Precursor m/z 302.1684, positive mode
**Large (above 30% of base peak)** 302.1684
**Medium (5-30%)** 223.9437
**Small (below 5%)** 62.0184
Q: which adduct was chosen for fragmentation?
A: [M+H]+
Q: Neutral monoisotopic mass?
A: 301.1613
Q: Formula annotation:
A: C17H23N3S
Q: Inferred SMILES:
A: C1Cc2c(sc3nc(C)nc(N4CCCCC4)c23)CC1C
Q: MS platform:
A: Orbitrap ID-X
Q: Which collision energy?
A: 20% (normalized)
